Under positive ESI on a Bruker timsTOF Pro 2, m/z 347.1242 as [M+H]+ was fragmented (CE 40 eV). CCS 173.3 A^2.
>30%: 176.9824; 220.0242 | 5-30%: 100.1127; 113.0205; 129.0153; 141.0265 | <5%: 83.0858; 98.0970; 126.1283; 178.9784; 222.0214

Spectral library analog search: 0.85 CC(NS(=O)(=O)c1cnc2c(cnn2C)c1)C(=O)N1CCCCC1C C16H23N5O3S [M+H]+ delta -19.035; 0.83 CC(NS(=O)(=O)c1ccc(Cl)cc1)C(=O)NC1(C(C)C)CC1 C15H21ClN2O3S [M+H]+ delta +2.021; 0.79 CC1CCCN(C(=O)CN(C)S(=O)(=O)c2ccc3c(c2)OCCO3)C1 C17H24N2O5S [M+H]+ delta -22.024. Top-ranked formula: C15H20F2N2O3S. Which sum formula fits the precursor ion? C15H21F2N2O3S+. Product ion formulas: 220.0242 C8H8F2NO2S+; 176.9824 C6H3F2O2S+; 113.0205 C6H3F2+; 100.1127 C6H14N+; 98.0970 C6H12N+. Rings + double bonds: 6. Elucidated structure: CC(NS(=O)(=O)c1cc(F)ccc1F)C(=O)N1CCCCC1C.
